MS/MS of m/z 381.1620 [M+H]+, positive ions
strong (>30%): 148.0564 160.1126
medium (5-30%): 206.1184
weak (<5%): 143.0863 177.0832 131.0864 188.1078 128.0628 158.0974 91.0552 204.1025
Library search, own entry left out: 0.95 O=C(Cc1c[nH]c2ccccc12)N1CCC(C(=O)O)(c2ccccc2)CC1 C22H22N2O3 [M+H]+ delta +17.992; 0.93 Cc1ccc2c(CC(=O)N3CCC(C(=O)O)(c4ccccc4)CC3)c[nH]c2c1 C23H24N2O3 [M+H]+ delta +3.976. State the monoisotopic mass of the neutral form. 380.1536. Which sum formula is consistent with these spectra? C22H21FN2O3. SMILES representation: O=C(Cc1c[nH]c2ccc(F)cc12)N1CCC(C(=O)O)(c2ccccc2)CC1. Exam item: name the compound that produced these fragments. 1-[2-(5-fluoro-1H-indol-3-yl)acetyl]-4-phenylpiperidine-4-carboxylic acid. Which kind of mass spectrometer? Bruker timsTOF Pro 2. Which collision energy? 40 eV. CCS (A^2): 193.7.
